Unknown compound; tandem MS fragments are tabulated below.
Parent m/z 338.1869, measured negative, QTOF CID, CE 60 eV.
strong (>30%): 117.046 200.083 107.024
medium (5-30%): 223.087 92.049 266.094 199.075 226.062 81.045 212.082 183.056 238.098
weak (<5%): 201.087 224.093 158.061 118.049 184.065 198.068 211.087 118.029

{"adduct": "[M-H]-", "precursor_ion": "C20H24N3O2-", "fragments": "266.094 C15H12N3O2-, 226.062 C12H8N3O2-, 200.083 C11H10N3O-, 107.024 C5H3N2O-, 92.049 C6H6N-", "formula": "C20H25N3O2", "rdbe": "10", "smiles": "Cc1cc(=O)[nH]c(-c2ccc(NC(=O)C3(CC(C)C)CCC3)cc2)n1"}
